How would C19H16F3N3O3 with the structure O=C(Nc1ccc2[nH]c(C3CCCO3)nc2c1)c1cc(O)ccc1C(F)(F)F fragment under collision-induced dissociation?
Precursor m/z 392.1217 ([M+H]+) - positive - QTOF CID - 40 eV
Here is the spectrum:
# STRONG (>30%)
354.1053 [C19H14F2N3O2+], 372.1159 [C19H16F2N3O3+], 332.1035 [C19H14N3O3+], 392.1224 [C19H17F3N3O3+]
# MEDIUM (5-30%)
342.1056, 302.0742, 304.1081 [C18H14N3O2+], 362.1119 [C18H15F3N3O2+]
Ion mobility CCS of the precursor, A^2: 198.9
